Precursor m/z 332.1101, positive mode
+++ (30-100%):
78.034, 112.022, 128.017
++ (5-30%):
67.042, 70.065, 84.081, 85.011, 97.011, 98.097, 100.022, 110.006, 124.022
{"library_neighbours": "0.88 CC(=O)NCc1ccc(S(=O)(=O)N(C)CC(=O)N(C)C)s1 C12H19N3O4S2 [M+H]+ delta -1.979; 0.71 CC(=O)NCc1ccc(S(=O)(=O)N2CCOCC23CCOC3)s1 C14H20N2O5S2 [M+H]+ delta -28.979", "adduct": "[M+H]+", "neutral_mass": "331.1024", "candidate_formulas": "C13H21N3O3S2 (+1.2 ppm), C14H14FN7S (+3.9 ppm), C11H18N5O5P (-5.2 ppm), C12H20ClF2NO5 (+9.1 ppm), C9H19ClFN5O5 (-9.2 ppm); 64 CHNOPSFCl formulas within 10 ppm", "formula": "C13H21N3O3S2", "fragments": "128.017 C5H6NOS+; 112.022 C5H6NS+; 78.034 C5H4N+", "smiles": "CNCC1CCCN1S(=O)(=O)c1ccc(CNC(C)=O)s1", "name": "N-{[5-({2-[(methylamino)methyl]pyrrolidin-1-yl}sulfonyl)thiophen-2-yl]methyl}acetamide", "instrument": "Bruker timsTOF Pro 2", "collision_energy": "60 eV", "ccs": "169.1"}
